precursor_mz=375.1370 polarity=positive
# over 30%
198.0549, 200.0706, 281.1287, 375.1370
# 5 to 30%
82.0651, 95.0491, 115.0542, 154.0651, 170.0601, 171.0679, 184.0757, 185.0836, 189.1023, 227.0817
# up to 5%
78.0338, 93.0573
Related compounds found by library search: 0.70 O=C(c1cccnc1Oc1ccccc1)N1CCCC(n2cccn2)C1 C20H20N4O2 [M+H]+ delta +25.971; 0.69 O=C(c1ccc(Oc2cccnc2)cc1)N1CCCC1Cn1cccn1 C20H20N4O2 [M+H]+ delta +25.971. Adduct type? [M+H]+. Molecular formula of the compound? C19H22N2O4S. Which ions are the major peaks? 281.1287 C17H17N2O2+, 200.0706 C12H10NO2+, 198.0549 C12H8NO2+, 189.1023 C11H13N2O+, 170.0601 C11H8NO+. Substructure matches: amide, sulfone, benzene ring, pyridine, piperidine. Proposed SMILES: CCS(=O)(=O)C1CCN(C(=O)c2cnccc2Oc2ccccc2)CC1. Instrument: Orbitrap ID-X, MSn scans merged into one pseudo-MS2. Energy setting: stepped or merged NCE 20/40/45/60.
